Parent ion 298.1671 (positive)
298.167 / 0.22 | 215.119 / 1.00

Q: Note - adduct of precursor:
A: [M+H]+
Q: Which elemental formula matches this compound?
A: C16H19N5O
Q: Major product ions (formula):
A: 215.119 C13H15N2O+
Q: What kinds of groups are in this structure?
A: tertiary amine, benzene ring, piperidine
Q: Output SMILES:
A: N1(Cc2nncn2C)CCCC(c2nc3ccccc3o2)C1
Q: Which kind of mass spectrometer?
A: Bruker timsTOF Pro 2
Q: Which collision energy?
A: 20 eV
Q: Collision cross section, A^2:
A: 166.5
